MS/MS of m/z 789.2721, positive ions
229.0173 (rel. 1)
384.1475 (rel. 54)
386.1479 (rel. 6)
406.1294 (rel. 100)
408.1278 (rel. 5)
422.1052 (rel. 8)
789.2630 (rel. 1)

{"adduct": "[2M+Na]+", "neutral_mass": "383.1403", "formula": "C18H25NO6S", "rdbe": "7", "smiles": "COc1ccc(CC(=O)O)cc1S(=O)(=O)N1CCC2(CCOCC2)CC1", "instrument": "Bruker timsTOF Pro 2", "collision_energy": "stepped 20/40/60 eV", "ccs": "284.0"}
